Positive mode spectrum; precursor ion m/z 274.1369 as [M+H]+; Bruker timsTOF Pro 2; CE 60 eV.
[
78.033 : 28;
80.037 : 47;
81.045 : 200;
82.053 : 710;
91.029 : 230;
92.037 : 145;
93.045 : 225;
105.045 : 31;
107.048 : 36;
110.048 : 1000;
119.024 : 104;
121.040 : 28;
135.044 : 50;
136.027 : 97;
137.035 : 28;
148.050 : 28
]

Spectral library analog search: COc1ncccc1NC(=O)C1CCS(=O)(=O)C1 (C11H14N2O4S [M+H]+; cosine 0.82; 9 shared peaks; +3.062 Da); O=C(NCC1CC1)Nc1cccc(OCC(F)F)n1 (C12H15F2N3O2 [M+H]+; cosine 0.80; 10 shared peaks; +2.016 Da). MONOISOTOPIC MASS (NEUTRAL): 273.1289. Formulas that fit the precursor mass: C14H21ClFNO (+0.2 ppm), C12H17F2N3O2 (+2.7 ppm), C12H20FN3OS (-5.4 ppm), C14H24ClNS (-8.0 ppm); 14 CHNOPSFCl formulas within 10 ppm. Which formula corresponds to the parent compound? C12H17F2N3O2. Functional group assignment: urea; pyridine. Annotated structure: CC(C)N(C)C(=O)Nc1cccnc1OCC(F)F.
